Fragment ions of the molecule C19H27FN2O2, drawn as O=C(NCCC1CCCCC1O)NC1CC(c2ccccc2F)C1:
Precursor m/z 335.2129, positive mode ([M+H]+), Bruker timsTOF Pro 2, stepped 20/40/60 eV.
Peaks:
67.055;11 [C5H7+]  81.071;4 [C6H9+]  109.045;26 [C7H6F+]  109.102;38 [C8H13+]  126.128;53 [C8H16N+]  129.070;4 [C10H9+]  134.053;5 [C9H7F+]  144.139;26 [C8H18NO+]  147.061;2 [C10H8F+]  149.077;29 [C10H10F+]  166.103;16 [C10H13FN+]  209.110;3 [C11H14FN2O+]  317.203;100 [C19H26FN2O+]  335.213;22 [C19H28FN2O2+]
CCS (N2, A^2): 187.9
